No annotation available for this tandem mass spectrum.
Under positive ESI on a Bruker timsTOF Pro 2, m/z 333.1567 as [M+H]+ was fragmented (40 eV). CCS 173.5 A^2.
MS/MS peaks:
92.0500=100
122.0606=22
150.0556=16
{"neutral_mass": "332.1485", "formula": "C16H20N4O4", "groups": "amide; methoxy; pyridine; pyrrolidine", "smiles": "COc1cc(C)cnc1C(=O)N1CC(OC)CC1c1nc(C)no1"}
